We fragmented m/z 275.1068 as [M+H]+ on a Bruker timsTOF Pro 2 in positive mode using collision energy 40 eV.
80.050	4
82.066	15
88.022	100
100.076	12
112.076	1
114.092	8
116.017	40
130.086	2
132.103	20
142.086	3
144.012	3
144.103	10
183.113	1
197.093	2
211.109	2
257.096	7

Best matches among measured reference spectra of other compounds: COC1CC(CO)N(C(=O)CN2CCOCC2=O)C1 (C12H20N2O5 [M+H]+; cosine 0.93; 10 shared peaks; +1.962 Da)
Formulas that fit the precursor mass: C11H18N2O4S (+2.9 ppm), C13H20Cl2N2 (-3.0 ppm), C16H15FO3 (-3.6 ppm), C9H20F2N2OS2 (+3.7 ppm), C6H19ClN6O2S (+6.0 ppm); 34 CHNOPSFCl formulas within 10 ppm
Identify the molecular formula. C11H18N2O4S
Substructure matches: amide, lactam, alcohol, methoxy, thioether, pyrrolidine
Proposed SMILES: COC1CC(CO)N(C(=O)CN2CSCC2=O)C1
